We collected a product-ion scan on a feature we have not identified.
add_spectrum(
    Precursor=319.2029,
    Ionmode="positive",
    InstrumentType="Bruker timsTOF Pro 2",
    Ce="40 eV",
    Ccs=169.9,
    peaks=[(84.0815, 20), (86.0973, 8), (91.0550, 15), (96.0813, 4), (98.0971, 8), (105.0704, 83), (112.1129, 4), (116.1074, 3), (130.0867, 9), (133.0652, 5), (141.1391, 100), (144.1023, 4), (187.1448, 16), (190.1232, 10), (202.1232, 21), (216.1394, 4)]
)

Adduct [M+H]+ -> M = 319.2029 - 1.0073 = 318.1956 Da
Exam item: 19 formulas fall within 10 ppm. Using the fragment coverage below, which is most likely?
C11H26N8OS +1.9 ppm, 76%
C18H26N2O3 +4.0 ppm, 97%
C12H27N6O2P +7.3 ppm, 93%
C13H24F2N6O -7.4 ppm, 77%
C11H23FN8O2 +8.9 ppm, 96%
Candidate C18H26N2O3 preferred (+4.0 ppm, RDBE 7); candidates such as C11H23FN8O2 achieve the same coverage only with more heteroatom kinds.
Fragment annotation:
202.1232 C13H16NO+, loss of C5H11NO2
190.1232 C12H16NO+, loss of C6H11NO2
187.1448 C9H19N2O2+, loss of C9H8O
141.1391 C8H17N2+, loss of C10H10O3
105.0704 C8H9+, loss of C10H18N2O3
91.0550 C7H7+, loss of C11H20N2O3; benzyl/tropylium
84.0815 C5H10N+, loss of C13H17NO3
The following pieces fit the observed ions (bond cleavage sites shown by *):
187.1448 *N1CCCN(C(CC)C(=O)O)CC1
141.1391 *C(CC)N1CCCN(*)CC1
105.0704 *CCc1ccccc1
91.0550 *Cc1ccccc1
The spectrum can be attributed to 2-[4-(3-phenylpropanoyl)-1,4-diazepan-1-yl]butanoic acid, C18H26N2O3, CCC(C(=O)O)N1CCCN(C(=O)CCc2ccccc2)CC1.
Stereo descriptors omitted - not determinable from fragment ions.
